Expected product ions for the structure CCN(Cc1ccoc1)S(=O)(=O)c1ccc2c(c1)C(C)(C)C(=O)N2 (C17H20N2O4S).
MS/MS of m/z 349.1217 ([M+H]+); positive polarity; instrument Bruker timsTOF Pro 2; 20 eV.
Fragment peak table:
LESS ABUNDANT at m/z 224.0381, 281.0950.
ABUNDANT at m/z 81.0337, 349.1225.
